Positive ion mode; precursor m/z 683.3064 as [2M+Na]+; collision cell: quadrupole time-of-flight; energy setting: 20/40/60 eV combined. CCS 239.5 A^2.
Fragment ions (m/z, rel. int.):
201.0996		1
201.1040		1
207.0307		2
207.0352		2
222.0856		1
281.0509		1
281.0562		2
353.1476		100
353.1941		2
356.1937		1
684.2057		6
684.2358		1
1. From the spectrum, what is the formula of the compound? C18H22N2O4
2. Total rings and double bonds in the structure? 9
3. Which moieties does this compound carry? carboxylic acid, amide, benzene ring
4. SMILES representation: CC(=O)Nc1c(C)ccc(NC(=O)C2CC=CCC2C(=O)O)c1C
5. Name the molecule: 6-[(3-acetamido-2,4-dimethylphenyl)carbamoyl]cyclohex-3-ene-1-carboxylic acid
